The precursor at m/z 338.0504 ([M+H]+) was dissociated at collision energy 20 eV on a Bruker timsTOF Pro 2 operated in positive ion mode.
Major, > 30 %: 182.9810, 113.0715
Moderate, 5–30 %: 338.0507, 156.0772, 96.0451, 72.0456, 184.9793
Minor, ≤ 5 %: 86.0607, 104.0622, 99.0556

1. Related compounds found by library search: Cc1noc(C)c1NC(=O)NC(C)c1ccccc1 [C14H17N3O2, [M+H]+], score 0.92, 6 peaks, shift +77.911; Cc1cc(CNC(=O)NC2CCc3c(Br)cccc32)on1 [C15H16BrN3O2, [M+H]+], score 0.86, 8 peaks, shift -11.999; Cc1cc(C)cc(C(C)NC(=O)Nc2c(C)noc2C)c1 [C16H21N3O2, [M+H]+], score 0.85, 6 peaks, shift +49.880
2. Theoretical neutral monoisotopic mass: 337.0426
3. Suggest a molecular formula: C14H16BrN3O2
4. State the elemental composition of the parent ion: C14H17BrN3O2+
5. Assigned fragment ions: 182.9810 C8H8Br+, 156.0772 C6H10N3O2+, 113.0715 C5H9N2O+, 104.0622 C8H8+, 96.0451 C5H6NO+, 72.0456 C3H6NO+
6. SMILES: Cc1noc(C)c1NC(=O)NC(C)c1ccccc1Br
